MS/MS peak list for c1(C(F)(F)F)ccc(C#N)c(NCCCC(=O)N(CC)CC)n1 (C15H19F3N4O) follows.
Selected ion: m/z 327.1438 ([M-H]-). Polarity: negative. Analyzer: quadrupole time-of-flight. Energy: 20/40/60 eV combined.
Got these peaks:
```
186.029 [1000]
327.141 [397]
186.034 [151]
185.034 [79]
207.056 [24]
93.052 [20]
```
CCS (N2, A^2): 172.6
